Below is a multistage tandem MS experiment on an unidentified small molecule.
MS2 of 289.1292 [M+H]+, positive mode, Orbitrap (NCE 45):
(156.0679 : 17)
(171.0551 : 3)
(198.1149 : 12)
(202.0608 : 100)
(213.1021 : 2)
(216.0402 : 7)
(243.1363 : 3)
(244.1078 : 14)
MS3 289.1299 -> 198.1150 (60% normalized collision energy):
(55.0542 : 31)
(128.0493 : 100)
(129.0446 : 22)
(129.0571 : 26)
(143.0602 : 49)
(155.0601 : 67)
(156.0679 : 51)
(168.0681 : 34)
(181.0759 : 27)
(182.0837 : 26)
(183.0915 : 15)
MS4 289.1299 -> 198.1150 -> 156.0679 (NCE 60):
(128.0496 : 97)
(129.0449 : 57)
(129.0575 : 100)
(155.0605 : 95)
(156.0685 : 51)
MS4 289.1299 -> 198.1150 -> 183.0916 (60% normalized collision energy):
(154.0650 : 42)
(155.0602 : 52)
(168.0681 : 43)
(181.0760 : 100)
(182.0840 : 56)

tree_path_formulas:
C14H17N4O3+ -(CH3N2O3)-> C13H14N2+ -(C3H6)-> C10H8N2+
C14H17N4O3+ -(CH3N2O3)-> C13H14N2+ -(CH3)-> C12H11N2+
What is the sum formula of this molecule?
C14H16N4O3
What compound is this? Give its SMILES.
c1ccc([N+](=O)[O-])c2nccc(NCC(C)(C)C(N)=O)c12
